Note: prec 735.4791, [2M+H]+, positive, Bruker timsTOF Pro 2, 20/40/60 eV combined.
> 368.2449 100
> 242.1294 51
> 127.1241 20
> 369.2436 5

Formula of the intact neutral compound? C21H29N5O. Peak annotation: 368.2449 C21H30N5O+; 242.1294 C14H16N3O+; 127.1241 C7H15N2+. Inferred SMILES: CCCc1c(NC(=O)N2CCN(C3CC3)CC2)cnn1-c1cccc(C)c1.
